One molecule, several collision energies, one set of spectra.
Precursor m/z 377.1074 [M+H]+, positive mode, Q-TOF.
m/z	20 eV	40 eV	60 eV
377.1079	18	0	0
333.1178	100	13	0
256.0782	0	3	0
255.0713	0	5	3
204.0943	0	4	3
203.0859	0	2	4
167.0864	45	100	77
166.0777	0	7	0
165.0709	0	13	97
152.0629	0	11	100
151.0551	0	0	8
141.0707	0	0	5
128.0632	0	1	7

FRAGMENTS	333.1178 C19H17N4S+, 167.0864 C13H11+, 165.0709 C13H9+
FORMULA	C20H16N4O2S
SMILES	Cc1nc(-c2nnc[nH]2)sc1C(=O)OC(c1ccccc1)c1ccccc1
